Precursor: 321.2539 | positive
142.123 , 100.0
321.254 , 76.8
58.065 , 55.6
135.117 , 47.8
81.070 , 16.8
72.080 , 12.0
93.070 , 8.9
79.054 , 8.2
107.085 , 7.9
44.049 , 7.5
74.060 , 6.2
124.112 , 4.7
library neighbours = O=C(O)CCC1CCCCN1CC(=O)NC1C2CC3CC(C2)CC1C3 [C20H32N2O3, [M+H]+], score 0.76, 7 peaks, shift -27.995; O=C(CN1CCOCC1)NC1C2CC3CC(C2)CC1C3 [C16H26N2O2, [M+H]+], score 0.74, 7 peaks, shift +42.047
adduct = [M+H]+
neutral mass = 320.2464
candidate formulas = C19H32N2O2 (+0.8 ppm), C12H32N8S (-1.4 ppm), C16H33FN2O3 (-2.8 ppm), C17H37O3P (-4.4 ppm), C18H37ClO2 (-4.9 ppm); 6 CHNOPSFCl formulas within 5 ppm
formula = C19H32N2O2
precursor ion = C19H33N2O2+
groups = amide, alcohol, tertiary amine
smiles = CN(CC(=O)NC12CC3CC(CC(C3)C1)C2)CC1CCCC1O
instrument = Orbitrap ID-X
collision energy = merged NCE 20/45/60
